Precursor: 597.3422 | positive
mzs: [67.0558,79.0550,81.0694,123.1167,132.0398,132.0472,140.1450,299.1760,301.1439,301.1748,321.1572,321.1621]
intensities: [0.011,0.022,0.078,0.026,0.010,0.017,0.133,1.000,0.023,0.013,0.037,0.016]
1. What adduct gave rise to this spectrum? [2M+H]+
2. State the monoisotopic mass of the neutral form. 298.1681
3. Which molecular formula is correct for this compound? C18H22N2O2
4. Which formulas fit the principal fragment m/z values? 299.1760 C18H23N2O2+; 140.1450 C9H18N+; 81.0694 C6H9+
5. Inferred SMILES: O=C(Cc1noc2ccccc12)NCCC1CC2CCC1C2
6. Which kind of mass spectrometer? Bruker timsTOF Pro 2
7. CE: stepped 20/40/60 eV
8. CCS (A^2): 254.9
